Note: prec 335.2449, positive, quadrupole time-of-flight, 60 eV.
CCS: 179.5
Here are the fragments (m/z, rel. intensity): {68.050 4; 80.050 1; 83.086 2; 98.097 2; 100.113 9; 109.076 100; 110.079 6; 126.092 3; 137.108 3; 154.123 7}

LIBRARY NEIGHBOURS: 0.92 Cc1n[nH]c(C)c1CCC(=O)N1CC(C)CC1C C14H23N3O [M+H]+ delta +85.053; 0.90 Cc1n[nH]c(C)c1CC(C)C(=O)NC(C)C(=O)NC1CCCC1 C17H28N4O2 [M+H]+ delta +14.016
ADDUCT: [M+H]+
NEUTRAL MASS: 334.2369
FORMULA: C18H30N4O2
FRAGMENTS: 154.123 C9H16NO+; 109.076 C6H9N2+; 100.113 C6H14N+; 68.050 C4H6N+
SMILES: Cc1n[nH]c(C)c1CC(C)C(=O)NCCC(=O)N1CCCCC1C
